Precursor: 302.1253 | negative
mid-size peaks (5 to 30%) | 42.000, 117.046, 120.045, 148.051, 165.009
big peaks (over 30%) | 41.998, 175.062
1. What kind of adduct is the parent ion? [M-H]-
2. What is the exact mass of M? 303.1331
3. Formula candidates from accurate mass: C14H17N5O3 (-1.9 ppm), C9H17F4N5O2 (+2.4 ppm), C11H23F2NO4S (+3.3 ppm); 15 CHNOPSFCl formulas within 5 ppm
4. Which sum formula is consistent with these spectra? C14H17N5O3
5. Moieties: amide; benzene ring
6. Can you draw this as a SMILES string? CCC(=O)NC(C)C(=O)Nc1cccc(-c2n[nH]c(=O)[nH]2)c1
7. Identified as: N-[3-(5-oxo-4,5-dihydro-1H-1,2,4-triazol-3-yl)phenyl]-2-propanamidopropanamide
8. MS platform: Orbitrap ID-X
9. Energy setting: NCE 60
